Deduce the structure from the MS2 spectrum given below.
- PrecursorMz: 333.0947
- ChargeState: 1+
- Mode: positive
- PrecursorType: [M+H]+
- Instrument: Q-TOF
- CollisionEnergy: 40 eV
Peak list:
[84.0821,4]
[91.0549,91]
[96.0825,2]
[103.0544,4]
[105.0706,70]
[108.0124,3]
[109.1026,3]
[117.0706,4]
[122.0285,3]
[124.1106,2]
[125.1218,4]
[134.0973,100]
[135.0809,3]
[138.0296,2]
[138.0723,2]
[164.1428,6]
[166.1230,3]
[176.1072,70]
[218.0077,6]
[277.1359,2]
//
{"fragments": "108.0124 C2H6NO2S+; 91.0549 C7H7+; 84.0821 C5H10N+", "diagnostic_ions": "91.0549 = benzyl/tropylium; 84.0821 = tetrahydropyridinium (piperidine type)", "formula": "C13H20N2O4S2", "smiles": "CS(=O)(=O)N1CCC(NS(=O)(=O)Cc2ccccc2)CC1", "name": "N-(1-methanesulfonylpiperidin-4-yl)-1-phenylmethanesulfonamide"}
